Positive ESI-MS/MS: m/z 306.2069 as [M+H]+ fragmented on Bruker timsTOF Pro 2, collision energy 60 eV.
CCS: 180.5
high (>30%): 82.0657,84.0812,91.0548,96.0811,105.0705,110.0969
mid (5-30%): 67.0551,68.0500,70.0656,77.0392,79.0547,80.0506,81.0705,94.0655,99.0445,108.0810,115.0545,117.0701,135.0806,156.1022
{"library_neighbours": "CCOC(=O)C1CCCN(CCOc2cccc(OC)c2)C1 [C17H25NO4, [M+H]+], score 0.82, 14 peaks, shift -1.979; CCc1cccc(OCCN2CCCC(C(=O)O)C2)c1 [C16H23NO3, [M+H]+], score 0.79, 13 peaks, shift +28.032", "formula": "C18H27NO3", "precursor_ion": "C18H28NO3+", "name": "1-{2-[3-methyl-4-(propan-2-yl)phenoxy]ethyl}piperidine-3-carboxylic acid", "smiles": "c1(OCCN2CCCC(C(=O)O)C2)ccc(C(C)C)c(C)c1"}
